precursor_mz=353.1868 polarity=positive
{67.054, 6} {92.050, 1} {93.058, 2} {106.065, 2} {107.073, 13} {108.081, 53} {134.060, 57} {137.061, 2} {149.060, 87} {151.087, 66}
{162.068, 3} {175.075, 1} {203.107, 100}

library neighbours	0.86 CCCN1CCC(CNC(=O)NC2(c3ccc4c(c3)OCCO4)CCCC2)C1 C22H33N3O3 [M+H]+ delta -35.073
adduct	[M+H]+
neutral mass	352.1787
formula	C21H24N2O3
groups	amide; benzene ring; pyridine
smiles	O=C(Cc1ccncc1C)NC1(c2ccc3c(c2)OCCO3)CCCC1
instrument	Bruker timsTOF Pro 2
collision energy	40 eV
ccs	191.0
